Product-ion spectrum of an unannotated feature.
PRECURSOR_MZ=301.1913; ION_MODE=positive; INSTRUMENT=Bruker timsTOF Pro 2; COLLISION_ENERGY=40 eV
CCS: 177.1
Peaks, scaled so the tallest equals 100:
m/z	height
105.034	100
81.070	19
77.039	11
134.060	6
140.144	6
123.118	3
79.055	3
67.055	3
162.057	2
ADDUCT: [M+H-H2O]+
FORMULA: C18H26N2O3
GROUPS: amide; alcohol; benzene ring
SMILES: CC(O)(CNC(=O)CNC(=O)c1ccccc1)C1CCCCC1
